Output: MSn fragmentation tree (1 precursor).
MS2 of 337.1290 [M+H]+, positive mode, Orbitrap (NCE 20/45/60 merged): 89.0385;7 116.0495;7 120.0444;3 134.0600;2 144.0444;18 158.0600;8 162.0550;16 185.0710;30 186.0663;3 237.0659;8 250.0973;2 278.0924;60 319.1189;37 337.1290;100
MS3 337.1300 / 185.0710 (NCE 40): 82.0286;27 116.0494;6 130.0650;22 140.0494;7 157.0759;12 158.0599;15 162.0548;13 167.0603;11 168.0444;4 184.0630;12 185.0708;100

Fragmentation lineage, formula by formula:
C18H17N4O3+, minus C7H8N2O2 gives C11H9N2O+
What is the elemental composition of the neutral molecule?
C18H16N4O3
Proposed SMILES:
Cc1cc(Nc2ccccc2C(=O)O)nc(Nc2cccc(O)c2)n1
